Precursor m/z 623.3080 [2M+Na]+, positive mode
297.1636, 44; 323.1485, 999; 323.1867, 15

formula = C16H20N4O2
instrument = Bruker timsTOF Pro 2
collision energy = stepped 20/40/60 eV
ccs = 238.2
